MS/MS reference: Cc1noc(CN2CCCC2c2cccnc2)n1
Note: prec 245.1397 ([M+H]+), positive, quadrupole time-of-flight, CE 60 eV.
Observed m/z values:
# small peaks, ≤ 5 %
68.0502 [C4H6N+] / 69.0456 [C3H5N2+] / 93.0581 [C6H7N+] / 106.0657 [C7H8N+]
# mid-size peaks, 5–30 %
77.0395 [C6H5+] / 78.0346 [C5H4N+] / 82.0659 [C5H8N+] / 89.0394 [C7H5+] / 90.0470 [C7H6+] / 91.0547 [C7H7+] / 92.0501 [C6H6N+] / 103.0547 [C8H7+] / 115.0549 [C9H7+] / 132.0810 [C9H10N+]
# big peaks, > 30 %
80.0503 [C5H6N+] / 117.0578 [C8H7N+] / 130.0657 [C9H8N+]
Ion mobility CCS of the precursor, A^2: 154.4
